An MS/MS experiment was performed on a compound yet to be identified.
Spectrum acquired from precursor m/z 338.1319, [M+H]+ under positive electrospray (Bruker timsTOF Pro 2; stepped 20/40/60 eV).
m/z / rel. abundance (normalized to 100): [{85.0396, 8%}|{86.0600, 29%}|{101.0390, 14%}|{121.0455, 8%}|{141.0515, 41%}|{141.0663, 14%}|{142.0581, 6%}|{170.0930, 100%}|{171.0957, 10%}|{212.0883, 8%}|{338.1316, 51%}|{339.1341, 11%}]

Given [M+H]+, one obtains M = 338.1319 - 1.0073 = 337.1246 Da.
Of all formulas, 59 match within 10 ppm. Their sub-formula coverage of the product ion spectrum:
C11H15N9O4 -0.2 ppm, 96%
C9H17F2N9OS +0.4 ppm, 96%
C16H17F2N3O3 +2.4 ppm, 96%
C16H20FN3O2S -4.2 ppm, 96%
C10H18F2N7O2P +5.5 ppm, 96%
Fragment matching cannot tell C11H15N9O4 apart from C16H17F2N3O3; the correct formula is C16H17F2N3O3 (+2.4 ppm, RDBE 9).
Annotated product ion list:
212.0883 C11H12F2NO+, loss of C5H6N2O2
141.0663 C6H9N2O2+, loss of C10H9F2NO
141.0515 C8H7F2+, loss of C8H11N3O3
101.0390 C8H5+, loss of C8H13F2N3O3
86.0600 C4H8NO+, loss of C12H10F2N2O2
85.0396 C3H5N2O+, loss of C13H13F2NO2
Annotated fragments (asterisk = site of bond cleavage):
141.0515 *CCc1cccc(F)c1F
86.0600 *C1CN(*)CCO1
85.0396 *c1nnc(C)o1
This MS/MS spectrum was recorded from Cc1nnc(C2CN(C(=O)CCc3cccc(F)c3F)CCO2)o1, which has the formula C16H17F2N3O3.
